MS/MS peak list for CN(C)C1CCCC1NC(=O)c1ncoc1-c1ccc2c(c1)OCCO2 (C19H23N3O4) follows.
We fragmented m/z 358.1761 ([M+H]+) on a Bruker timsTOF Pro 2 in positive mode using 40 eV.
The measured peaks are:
FAINT (below 5%): 112.1130 [C7H14N+], 147.0451, 163.0400 | MODERATE (5-30%): 174.0557 [C10H8NO2+], 202.0503 [C11H8NO3+], 229.0614 [C12H9N2O3+], 313.1193 [C17H17N2O4+] | INTENSE (above 30% of base peak): 230.0455 [C12H8NO4+]
CCS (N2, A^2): 188.2
